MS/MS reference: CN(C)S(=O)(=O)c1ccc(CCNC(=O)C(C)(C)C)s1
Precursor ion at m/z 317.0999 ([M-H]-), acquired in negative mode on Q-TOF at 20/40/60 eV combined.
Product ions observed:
strong (>30%): 108.0123 [C2H6NO2S-] 204.0153 [C7H10NO2S2-]
medium (5-30%): 94.9953 [C5H3S-] 317.0997 [C13H21N2O3S2-]
weak (<5%): 140.0507
